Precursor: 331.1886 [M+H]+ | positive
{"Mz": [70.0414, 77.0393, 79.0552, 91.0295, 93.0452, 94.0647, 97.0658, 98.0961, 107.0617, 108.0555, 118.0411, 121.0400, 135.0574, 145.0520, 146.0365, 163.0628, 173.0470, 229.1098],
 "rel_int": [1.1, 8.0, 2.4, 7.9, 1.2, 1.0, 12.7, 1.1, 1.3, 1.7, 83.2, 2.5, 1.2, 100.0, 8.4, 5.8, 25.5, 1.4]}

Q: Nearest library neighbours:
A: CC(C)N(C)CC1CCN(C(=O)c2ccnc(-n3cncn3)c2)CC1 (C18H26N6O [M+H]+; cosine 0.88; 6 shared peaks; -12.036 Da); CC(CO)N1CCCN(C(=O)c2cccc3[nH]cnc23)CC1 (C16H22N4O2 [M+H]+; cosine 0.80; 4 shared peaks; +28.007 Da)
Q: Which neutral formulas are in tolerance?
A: C14H27N4O3P (-2.3 ppm), C16H22N6O2 (+2.7 ppm), C10H27ClN6O4 (+9.4 ppm); 37 CHNOPSFCl formulas within 10 ppm
Q: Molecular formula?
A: C16H22N6O2
Q: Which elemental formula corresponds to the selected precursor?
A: C16H23N6O2+
Q: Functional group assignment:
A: amide, tertiary amine, pyridine
Q: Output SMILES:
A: CN(C)C1(CNC(=O)c2ccnc(-n3cncn3)c2)CCOCC1
Q: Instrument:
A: Bruker timsTOF Pro 2
Q: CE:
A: 60 eV
Q: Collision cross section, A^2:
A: 184.6
